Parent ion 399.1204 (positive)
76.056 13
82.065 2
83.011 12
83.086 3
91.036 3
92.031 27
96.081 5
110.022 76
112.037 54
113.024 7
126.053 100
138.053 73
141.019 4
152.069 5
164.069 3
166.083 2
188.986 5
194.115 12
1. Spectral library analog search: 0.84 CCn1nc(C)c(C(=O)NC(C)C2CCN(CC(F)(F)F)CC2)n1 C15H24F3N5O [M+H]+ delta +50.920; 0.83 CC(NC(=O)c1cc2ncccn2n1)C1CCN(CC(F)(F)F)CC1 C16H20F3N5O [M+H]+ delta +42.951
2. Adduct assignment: [M+H]+
3. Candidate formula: C15H21F3N2O5S
4. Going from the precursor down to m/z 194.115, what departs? C6H7NO5S
5. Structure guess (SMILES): COC(=O)c1coc(S(=O)(=O)NC(C)C2CCN(CC(F)(F)F)CC2)c1
6. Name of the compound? methyl 5-({1-[1-(2,2,2-trifluoroethyl)piperidin-4-yl]ethyl}sulfamoyl)furan-3-carboxylate
7. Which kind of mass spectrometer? Bruker timsTOF Pro 2
8. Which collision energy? 60 eV
9. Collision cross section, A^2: 185.4
